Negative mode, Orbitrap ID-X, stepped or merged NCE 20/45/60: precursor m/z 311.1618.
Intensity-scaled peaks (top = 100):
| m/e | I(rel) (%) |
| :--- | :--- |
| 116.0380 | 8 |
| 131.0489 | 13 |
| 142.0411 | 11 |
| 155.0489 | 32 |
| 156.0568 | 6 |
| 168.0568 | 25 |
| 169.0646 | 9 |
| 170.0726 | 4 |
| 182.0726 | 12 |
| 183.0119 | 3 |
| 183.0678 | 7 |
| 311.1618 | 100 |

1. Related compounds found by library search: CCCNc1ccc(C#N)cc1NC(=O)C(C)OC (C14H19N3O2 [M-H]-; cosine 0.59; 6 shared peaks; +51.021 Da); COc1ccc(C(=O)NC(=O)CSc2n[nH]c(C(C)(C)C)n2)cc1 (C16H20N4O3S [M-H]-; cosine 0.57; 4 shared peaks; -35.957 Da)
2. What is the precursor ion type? [M-H]-
3. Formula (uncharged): C16H20N6O
4. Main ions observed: 183.0678 C10H7N4-, 131.0489 C7H5N3-, 116.0380 C7H4N2-
5. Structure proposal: CC1CN(Cc2cn(-c3ccc4nc[nH]c4c3)nn2)CC(C)O1
